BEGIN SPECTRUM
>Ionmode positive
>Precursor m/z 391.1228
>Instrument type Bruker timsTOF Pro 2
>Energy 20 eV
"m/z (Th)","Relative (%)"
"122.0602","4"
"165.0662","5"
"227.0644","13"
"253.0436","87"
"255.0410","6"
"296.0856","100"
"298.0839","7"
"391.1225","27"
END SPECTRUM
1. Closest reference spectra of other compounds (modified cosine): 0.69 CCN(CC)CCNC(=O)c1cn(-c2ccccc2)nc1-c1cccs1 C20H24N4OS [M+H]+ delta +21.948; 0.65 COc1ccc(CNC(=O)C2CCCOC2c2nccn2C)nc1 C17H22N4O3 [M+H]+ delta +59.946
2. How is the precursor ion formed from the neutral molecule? [M+H]+
3. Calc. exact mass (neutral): 390.1150
4. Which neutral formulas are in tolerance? C21H18N4O2S (+1.2 ppm), C19H20FN2O4P (+2.7 ppm), C11H19FN10OS2 (-3.5 ppm); 156 CHNOPSFCl formulas within 10 ppm
5. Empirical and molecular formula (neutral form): C21H18N4O2S
6. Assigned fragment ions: 296.0856 C16H14N3OS+; 253.0436 C14H9N2OS+; 227.0644 C13H11N2S+; 165.0662 C8H9N2O2+; 122.0602 C7H8NO+
7. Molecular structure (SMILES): c1(-c2cccs2)nn(-c2ccccc2)cc1C(=O)NCCn1ccccc1=O
